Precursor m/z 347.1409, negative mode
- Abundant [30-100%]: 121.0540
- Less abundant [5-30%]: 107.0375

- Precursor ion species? [M-H]-
- Uncharged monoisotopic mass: 348.1474
- what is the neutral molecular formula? C21H20N2O3
- Candidate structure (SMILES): Cc1ccc(C(=O)Nc2ccc(OCc3ccccc3)cc2C)c(=O)[nH]1
- MS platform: Bruker timsTOF Pro 2
- Energy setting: 60 eV
- CCS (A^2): 195.1
